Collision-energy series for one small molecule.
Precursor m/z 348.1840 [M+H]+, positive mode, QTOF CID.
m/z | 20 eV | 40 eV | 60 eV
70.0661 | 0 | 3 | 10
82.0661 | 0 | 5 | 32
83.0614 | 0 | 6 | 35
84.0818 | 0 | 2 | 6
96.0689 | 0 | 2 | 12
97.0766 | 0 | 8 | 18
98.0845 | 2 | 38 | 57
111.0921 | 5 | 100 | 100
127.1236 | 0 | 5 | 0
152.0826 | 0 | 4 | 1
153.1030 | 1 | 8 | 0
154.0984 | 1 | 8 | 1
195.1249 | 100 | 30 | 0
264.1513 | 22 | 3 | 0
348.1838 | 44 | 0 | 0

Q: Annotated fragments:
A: 264.1513 C14H19FN3O+, 111.0921 C6H11N2+, 98.0845 C5H10N2+, 97.0766 C5H9N2+, 83.0614 C4H7N2+, 82.0661 C5H8N+, 70.0661 C4H8N+
Q: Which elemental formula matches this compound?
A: C17H22FN5O2
Q: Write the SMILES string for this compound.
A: Cc1noc(CN2CCN(CCC(=O)Nc3cccc(F)c3)CC2)n1
Q: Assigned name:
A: N-(3-fluorophenyl)-3-{4-[(3-methyl-1,2,4-oxadiazol-5-yl)methyl]piperazin-1-yl}propanamide
